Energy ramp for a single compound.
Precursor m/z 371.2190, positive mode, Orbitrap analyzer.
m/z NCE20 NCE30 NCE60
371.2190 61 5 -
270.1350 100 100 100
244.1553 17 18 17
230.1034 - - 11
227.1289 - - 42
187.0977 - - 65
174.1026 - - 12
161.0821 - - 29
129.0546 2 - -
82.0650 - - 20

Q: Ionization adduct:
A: [M+H]+
Q: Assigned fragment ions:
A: 270.1350 C14H16N5O+, 244.1553 C13H18N5+, 230.1034 C11H12N5O+, 227.1289 C13H15N4+, 187.0977 C10H11N4+, 161.0821 C8H9N4+, 82.0650 C5H8N+
Q: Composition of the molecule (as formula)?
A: C19H26N6O2
Q: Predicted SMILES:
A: O=C(NC1CCOCC1)N1CCC(c2nnc3ccc(C4CC4)nn23)CC1
